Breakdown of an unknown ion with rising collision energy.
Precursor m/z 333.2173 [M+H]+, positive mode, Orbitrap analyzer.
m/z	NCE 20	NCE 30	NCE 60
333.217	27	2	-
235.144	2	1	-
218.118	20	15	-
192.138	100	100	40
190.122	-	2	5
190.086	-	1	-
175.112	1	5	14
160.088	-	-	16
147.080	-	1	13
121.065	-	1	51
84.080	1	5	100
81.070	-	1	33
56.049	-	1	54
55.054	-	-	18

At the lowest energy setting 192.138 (C12H18NO+) is the base peak; at the highest, 84.080 (C5H10N+) is.
Peak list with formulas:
218.118 C13H16NO2+, 192.138 C12H18NO+, 175.112 C12H15O+, 160.088 C11H12O+, 147.080 C10H11O+, 121.065 C8H9O+, 84.080 C5H10N+, 81.070 C6H9+
Which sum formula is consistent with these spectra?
C19H28N2O3
Connectivity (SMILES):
COc1cccc(C2CCN(C(=O)NC3CCC(O)CC3)CC2)c1
